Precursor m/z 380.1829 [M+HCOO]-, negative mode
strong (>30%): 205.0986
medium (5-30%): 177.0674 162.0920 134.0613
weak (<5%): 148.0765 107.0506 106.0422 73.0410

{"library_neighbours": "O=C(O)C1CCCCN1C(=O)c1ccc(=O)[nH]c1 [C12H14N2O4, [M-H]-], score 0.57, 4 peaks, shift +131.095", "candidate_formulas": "C17H25N3O4 (+0.6 ppm), C11H26N7O3P (+3.6 ppm), C10H22FN9O3 (+5.2 ppm), C15H24F3N3O2 (+7.9 ppm); 27 CHNOPSFCl formulas within 10 ppm", "formula": "C17H25N3O4", "fragments": "205.0986 C11H13N2O2-, 177.0674 C9H9N2O2-, 162.0920 C10H12NO-, 134.0613 C8H8NO-, 73.0410 C2H5N2O-", "smiles": "CCC(COC)NC(=O)NCC(=O)NC1CCOc2ccccc21", "instrument": "Bruker timsTOF Pro 2", "collision_energy": "40 eV", "ccs": "189.5"}
